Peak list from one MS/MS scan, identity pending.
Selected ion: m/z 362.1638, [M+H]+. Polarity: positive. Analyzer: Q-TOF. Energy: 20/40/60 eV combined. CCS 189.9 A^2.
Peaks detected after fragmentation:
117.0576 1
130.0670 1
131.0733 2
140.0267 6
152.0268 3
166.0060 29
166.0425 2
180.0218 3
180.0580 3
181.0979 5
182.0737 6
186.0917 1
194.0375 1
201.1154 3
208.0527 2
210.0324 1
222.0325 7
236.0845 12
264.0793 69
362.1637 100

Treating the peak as [M+H]+ leaves a neutral of 362.1638 - 1.0073 = 361.1565 Da.
67 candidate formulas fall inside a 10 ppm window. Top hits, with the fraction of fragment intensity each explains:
C12H24ClN9S +0.4 ppm, 100%
C17H23N5O2S -2.0 ppm, 100%
C19H24ClN3O2 +2.3 ppm, 100%
Fragment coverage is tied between C19H24ClN3O2 and C12H24ClN9S; the assignment is C19H24ClN3O2 (+2.3 ppm, RDBE 9).
Assign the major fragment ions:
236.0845 C13H15ClNO+, loss of C6H10N2O
182.0737 C10H13ClN+, loss of C9H12N2O2
181.0979 C9H13N2O2+, loss of C10H12ClN
180.0218 C9H7ClNO+, loss of C10H18N2O
166.0060 C8H5ClNO+, loss of C11H20N2O
152.0268 C8H7ClN+, loss of C11H18N2O2
140.0267 C7H7ClN+, loss of C12H18N2O2
Q: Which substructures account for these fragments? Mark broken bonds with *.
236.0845 *CCC(=O)N1CCCCc2c(Cl)cccc21
182.0737 *N1CCCCc2c(Cl)cccc21
181.0979 *C(=O)CCc1nc(C(C)(C)C)no1
Record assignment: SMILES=CC(C)(C)c1noc(CCC(=O)N2CCCCc3c(Cl)cccc32)n1; formula=C19H24ClN3O2
